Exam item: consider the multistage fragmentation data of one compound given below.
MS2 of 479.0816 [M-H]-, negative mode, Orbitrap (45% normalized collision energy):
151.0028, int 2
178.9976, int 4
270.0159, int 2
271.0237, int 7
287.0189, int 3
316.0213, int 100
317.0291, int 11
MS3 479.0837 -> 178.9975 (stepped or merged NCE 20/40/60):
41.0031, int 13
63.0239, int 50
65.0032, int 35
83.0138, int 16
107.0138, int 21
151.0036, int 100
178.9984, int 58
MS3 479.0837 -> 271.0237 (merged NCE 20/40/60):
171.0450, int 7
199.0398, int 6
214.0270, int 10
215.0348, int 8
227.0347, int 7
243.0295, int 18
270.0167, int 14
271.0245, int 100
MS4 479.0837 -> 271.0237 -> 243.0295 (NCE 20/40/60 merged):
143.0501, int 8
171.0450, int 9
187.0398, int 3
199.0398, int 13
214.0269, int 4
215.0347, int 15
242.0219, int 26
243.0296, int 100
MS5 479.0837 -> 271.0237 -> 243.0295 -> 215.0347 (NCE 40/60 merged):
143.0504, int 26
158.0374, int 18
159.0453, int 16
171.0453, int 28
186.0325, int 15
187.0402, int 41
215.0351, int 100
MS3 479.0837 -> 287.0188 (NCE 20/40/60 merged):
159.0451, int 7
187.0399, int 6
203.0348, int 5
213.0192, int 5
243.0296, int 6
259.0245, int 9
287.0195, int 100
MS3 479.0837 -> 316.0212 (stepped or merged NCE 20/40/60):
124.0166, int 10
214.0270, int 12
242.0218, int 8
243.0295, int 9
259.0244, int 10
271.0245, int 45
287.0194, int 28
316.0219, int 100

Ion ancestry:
C21H19O13- -(C7H12O7)-> C14H7O6- -(CO)-> C13H7O5- -(CO)-> C12H7O4-
C21H19O13- -(C7H12O6)-> C14H7O7-
C21H19O13- -(C6H11O5)-> C15H8O8-
Give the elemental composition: C21H20O13. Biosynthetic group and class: Shikimates and Phenylpropanoids / Flavonoids / Flavonols. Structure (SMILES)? O=c1c(OC2OC(CO)C(O)C(O)C2O)c(-c2cc(O)c(O)c(O)c2)oc2cc(O)cc(O)c12. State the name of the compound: myricetin-3-O-hexoside.
